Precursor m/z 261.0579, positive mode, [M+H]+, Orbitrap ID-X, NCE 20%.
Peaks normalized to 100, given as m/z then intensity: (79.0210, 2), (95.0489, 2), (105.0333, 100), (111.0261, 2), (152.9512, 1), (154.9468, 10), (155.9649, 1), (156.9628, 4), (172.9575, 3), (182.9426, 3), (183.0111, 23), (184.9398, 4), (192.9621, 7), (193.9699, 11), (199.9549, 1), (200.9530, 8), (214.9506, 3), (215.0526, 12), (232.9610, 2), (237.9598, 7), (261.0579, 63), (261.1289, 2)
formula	C14H12O3S
name	tiaprofenic acid
smiles	C(C)(C(=O)O)c1ccc(C(=O)c2ccccc2)s1
